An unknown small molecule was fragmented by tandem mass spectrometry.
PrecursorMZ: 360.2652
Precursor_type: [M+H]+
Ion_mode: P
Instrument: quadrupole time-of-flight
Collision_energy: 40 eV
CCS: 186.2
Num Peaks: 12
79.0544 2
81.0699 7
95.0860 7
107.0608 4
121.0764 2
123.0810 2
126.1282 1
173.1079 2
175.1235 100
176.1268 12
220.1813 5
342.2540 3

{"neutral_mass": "359.2573", "precursor_ion": "C21H34N3O2+", "formula": "C21H33N3O2", "rdbe": "7", "smiles": "CCN(CC1CCN(c2ccccn2)CC1)C(=O)CC1CCCCC1O"}
